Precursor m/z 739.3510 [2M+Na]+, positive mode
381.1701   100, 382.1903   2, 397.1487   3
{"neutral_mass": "358.1805", "formula": "C19H23FN4O2", "precursor_ion": "C38H46F2N8NaO4+", "fragments": "381.1701 C19H23FN4NaO2+", "instrument": "Bruker timsTOF Pro 2", "collision_energy": "40 eV", "ccs": "268.9"}
